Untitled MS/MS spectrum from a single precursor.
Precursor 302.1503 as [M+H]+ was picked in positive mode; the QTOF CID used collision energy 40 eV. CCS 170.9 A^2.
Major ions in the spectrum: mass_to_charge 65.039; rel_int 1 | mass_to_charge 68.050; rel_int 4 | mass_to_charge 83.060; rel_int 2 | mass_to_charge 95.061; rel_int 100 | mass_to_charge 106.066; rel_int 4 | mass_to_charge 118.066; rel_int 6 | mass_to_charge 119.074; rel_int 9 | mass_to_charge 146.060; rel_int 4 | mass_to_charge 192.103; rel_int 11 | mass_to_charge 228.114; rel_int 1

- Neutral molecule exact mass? 301.1426
- Precursor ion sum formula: C16H20N3O3+
- Which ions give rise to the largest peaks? 192.103 C11H14NO2+; 119.074 C8H9N+; 95.061 C5H7N2+
- What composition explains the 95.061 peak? C5H7N2+
- Which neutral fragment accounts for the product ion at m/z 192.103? C5H6N2O
- Assigned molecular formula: C16H19N3O3
- How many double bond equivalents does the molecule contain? 9
- Identify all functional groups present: carboxylic acid, amide, benzene ring, pyrazole
- Tentative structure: Cc1cnn(CC(=O)Nc2ccc(CC(C)C(=O)O)cc2)c1
